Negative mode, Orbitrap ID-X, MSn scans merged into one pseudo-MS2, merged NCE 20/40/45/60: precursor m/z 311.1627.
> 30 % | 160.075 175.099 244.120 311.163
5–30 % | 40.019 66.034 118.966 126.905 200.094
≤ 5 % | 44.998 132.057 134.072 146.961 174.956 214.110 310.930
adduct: [M-H]-
formula: C16H20N6O
smiles: Cc1nn(C)c(C)c1-c1cc(C(=O)NCCn2cccc2)[nH]n1
